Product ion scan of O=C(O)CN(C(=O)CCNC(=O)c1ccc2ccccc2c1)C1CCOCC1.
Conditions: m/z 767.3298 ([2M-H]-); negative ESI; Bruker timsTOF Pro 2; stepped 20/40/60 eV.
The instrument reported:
158.083, 0.25 <C7H12NO3->;
170.062, 0.21 <C11H8NO->;
212.093, 0.05 <C10H14NO4->;
383.163, 1.00 <C21H23N2O5->
